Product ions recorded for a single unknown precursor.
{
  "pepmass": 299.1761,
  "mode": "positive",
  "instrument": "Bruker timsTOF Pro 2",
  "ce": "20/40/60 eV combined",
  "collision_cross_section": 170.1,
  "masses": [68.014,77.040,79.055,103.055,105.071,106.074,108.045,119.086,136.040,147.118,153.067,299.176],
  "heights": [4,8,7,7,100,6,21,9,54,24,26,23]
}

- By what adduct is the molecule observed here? [M+H]+
- Give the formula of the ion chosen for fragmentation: C18H23N2O2+
- Main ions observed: 153.067 C7H9N2O2+, 147.118 C11H15+, 136.040 C7H6NO2+
- What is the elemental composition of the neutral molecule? C18H22N2O2
- Notes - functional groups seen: amide, benzene ring
- Which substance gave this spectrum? 3-cyclopropyl-N-[2-methyl-2-(3-methylphenyl)propyl]-1,2-oxazole-4-carboxamide
- SMILES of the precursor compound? c1onc(C2CC2)c1C(=O)NCC(C)(C)c1cccc(C)c1
